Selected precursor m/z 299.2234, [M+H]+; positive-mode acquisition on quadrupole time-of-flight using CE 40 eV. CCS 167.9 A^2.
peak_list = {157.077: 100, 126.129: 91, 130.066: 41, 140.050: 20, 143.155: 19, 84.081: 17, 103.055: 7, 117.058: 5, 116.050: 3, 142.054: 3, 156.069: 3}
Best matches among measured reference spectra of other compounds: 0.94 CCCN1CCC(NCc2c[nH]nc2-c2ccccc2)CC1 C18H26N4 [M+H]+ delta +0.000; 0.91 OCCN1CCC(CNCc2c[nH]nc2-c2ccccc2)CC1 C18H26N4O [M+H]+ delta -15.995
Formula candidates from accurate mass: C18H26N4 (+1.3 ppm), C15H27FN4O (-2.6 ppm), C8H24F2N10 (+2.6 ppm), C17H31ClN2 (-4.9 ppm), C12H28F2N4O2 (-6.4 ppm); 6 CHNOPSFCl formulas within 10 ppm
State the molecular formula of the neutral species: C18H26N4
What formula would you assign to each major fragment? 157.077 C10H9N2+; 143.155 C8H19N2+; 140.050 C10H6N+; 126.129 C8H16N+; 84.081 C5H10N+
Anything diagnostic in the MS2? 84.081 = tetrahydropyridinium (piperidine type)
What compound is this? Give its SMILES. CC(C)N1CCC(NCc2c[nH]nc2-c2ccccc2)CC1
Structure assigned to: N-[(3-phenyl-1H-pyrazol-4-yl)methyl]-1-(propan-2-yl)piperidin-4-amine
